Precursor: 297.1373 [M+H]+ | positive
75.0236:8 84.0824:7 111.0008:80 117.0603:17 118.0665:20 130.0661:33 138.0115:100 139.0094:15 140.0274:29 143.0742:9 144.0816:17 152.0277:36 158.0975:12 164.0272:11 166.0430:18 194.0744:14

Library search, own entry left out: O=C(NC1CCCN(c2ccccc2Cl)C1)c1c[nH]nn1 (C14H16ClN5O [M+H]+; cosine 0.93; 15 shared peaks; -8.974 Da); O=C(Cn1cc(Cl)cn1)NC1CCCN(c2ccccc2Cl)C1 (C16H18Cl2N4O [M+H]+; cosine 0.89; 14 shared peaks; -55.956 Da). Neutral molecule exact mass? 296.1292. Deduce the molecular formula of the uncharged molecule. C15H21ClN2O2. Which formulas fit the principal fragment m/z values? 152.0277 C8H7ClN+, 138.0115 C7H5ClN+, 111.0008 C6H4Cl+. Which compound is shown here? N-[1-(2-chlorophenyl)piperidin-3-yl]-2-methoxypropanamide. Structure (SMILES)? C1CC(NC(=O)C(C)OC)CN(c2ccccc2Cl)C1. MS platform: Bruker timsTOF Pro 2. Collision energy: 60 eV. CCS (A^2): 165.3.
